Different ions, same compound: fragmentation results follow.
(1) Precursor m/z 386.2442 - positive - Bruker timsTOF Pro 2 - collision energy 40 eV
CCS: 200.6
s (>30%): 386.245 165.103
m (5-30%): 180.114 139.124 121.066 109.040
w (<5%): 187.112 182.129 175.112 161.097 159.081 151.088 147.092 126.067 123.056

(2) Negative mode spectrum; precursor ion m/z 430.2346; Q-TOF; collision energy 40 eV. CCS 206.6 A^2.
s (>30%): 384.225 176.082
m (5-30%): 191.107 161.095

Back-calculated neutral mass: 385.2369 from 386.2442 as [M+H]+; 385.2364 from 430.2346 as [M+HCOO]-.
formula	C22H31N3O3
fragments	from the [M+HCOO]- precursor, 191.107 C12H15O2-, 176.082 C9H10N3O-, 161.095 C11H13O-
smiles	COc1ccc(C2(CNC(=O)c3cn(C)nc3C(C)(C)C)CCOCC2)cc1
